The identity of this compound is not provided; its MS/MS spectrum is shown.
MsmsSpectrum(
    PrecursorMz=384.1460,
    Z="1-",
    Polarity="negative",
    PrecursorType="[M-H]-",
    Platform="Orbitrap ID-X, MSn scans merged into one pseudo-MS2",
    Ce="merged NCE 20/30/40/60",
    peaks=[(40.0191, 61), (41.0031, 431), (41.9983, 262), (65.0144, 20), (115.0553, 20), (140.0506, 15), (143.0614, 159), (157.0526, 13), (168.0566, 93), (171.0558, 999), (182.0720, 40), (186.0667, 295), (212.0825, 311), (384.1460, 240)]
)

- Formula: C22H19N5O2
- Resolved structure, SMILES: O=C(NCCn1nc(-c2ccccc2)ccc1=O)c1cc(-c2ccccc2)n[nH]1
